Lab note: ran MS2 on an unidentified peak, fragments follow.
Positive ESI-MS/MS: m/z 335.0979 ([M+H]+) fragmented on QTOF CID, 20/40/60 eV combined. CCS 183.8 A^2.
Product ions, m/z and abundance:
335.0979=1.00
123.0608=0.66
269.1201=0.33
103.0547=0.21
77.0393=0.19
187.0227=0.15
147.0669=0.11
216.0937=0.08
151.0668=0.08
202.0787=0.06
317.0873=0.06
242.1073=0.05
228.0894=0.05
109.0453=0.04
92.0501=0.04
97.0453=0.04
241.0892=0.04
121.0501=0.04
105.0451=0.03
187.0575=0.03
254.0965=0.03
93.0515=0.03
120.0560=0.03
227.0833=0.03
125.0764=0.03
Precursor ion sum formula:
C15H16FN4O2S+
Formula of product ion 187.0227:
C8H8FO2S+
Which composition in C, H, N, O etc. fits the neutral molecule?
C15H15FN4O2S
Which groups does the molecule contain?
aniline nitrogen, nitrile, sulfonamide, benzene ring, pyrazole, aryl fluoride
Proposed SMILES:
Cc1cc(S(=O)(=O)Nc2[nH]nc(C3CC3)c2C#N)cc(C)c1F
Name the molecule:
N-(4-cyano-3-cyclopropyl-1H-pyrazol-5-yl)-4-fluoro-3,5-dimethylbenzene-1-sulfonamide
